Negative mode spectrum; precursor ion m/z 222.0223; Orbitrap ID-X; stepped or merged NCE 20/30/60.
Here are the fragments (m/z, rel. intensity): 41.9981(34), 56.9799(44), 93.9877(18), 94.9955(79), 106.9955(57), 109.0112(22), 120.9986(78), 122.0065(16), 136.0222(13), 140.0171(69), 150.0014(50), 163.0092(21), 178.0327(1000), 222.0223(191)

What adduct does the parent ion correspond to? [M-H]-. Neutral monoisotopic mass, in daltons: 223.0303. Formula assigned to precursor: C10H8NO3S-. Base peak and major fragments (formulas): 178.0327 C9H8NOS-, 150.0014 C7H4NOS-, 140.0171 C6H6NOS-, 120.9986 C6H3NS-, 106.9955 C6H3S-, 56.9799 C2HS-, 41.9981 CNO-. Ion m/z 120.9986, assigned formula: C6H3NS-. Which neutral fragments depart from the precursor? CO2 (carbon dioxide) to 178.0327. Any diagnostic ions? 41.9981 = cyanate. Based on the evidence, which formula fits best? C10H9NO3S. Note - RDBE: 7. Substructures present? carboxylic acid; lactam; thioether; benzene ring. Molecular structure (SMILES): O=C1CCSc2ccc(C(=O)O)cc2N1.
